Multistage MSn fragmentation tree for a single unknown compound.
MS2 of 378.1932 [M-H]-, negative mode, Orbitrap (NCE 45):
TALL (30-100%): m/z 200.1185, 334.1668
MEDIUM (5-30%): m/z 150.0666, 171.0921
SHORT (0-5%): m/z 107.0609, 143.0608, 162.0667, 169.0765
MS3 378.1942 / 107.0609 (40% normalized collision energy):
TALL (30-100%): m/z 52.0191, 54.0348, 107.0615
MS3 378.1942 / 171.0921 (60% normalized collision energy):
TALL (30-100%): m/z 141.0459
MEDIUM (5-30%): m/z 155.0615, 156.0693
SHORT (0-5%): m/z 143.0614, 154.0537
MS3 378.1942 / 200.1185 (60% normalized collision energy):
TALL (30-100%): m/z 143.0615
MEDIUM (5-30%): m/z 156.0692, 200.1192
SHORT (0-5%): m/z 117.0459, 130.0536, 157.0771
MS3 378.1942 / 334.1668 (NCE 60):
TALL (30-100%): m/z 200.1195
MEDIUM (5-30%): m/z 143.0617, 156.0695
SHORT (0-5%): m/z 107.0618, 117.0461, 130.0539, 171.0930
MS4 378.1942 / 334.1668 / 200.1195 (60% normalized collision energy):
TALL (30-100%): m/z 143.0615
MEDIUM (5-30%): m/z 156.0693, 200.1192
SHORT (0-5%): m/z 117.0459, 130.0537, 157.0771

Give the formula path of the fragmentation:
C21H24N5O2-, minus C15H17N3O2 gives C6H7N2-
C21H24N5O2-, minus C10H13N3O2 gives C11H11N2-
C21H24N5O2-, minus C9H10N2O2 gives C12H14N3-
C21H24N5O2-, minus C2H4O gives C19H20N5O-, minus C7H6N2O gives C12H14N3-
1. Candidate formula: C21H25N5O2
2. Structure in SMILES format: CC1Cc2c(C(=O)N3CCC(c4c[nH]c5ncccc45)CC3)n[nH]c2C(C)O1
